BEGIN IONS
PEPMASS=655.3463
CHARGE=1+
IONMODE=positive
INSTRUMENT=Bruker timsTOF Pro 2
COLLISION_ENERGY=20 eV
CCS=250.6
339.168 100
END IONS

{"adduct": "[2M+Na]+", "formula": "C18H24N2O3", "precursor_ion": "C36H48N4NaO6+", "fragments": "339.168 C18H24N2NaO3+", "rdbe": "8"}
